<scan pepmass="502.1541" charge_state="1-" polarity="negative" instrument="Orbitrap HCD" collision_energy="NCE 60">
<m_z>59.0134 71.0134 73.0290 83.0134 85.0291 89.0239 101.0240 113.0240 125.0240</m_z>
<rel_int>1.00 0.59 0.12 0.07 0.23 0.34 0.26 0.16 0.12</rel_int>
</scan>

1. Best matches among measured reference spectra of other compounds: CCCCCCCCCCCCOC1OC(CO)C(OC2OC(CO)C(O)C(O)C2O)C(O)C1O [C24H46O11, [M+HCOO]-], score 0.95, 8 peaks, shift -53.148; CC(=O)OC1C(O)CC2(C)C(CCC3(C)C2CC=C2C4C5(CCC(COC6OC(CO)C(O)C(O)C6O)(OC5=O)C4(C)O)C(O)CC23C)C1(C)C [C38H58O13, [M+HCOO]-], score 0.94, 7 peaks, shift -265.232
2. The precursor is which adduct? [M+HCOO]-
3. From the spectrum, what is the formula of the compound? C20H27NO11
4. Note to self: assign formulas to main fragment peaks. 125.0240 C6H5O3-, 113.0240 C5H5O3-, 101.0240 C4H5O3-, 89.0239 C3H5O3-, 85.0291 C4H5O2-, 73.0290 C3H5O2-, 71.0134 C3H3O2-, 59.0134 C2H3O2-
5. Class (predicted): Organic oxygen compounds > Organooxygen compounds > Carbohydrates and carbohydrate conjugates
6. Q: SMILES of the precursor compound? C(C#N)(OC1OC(COC2OC(CO)C(O)C(O)C2O)C(O)C(O)C1O)c1ccccc1
7. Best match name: amygdalin
8. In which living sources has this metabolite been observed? Prunus armeniaca, Prunus persica, Prunus domestica, Prunus sibirica, among others
